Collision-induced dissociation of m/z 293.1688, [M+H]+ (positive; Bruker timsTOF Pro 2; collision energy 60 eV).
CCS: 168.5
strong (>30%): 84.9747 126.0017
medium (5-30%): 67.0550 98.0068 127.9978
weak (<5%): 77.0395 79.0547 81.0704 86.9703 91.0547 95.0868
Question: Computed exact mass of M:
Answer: 292.1609
Question: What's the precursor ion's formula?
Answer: C16H25N2OS+
Question: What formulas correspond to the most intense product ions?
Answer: 126.0017 C5H4NOS+, 98.0068 C4H4NS+, 81.0704 C6H9+, 79.0547 C6H7+, 67.0550 C5H7+
Question: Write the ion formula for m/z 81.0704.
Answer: C6H9+
Question: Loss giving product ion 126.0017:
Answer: C11H21N
Question: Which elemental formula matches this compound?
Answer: C16H24N2OS
Question: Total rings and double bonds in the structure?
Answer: 6
Question: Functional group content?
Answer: amide; piperidine
Question: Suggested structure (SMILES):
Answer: c1(C)nscc1C(=O)N1CCCC2(CCCCCC2)C1
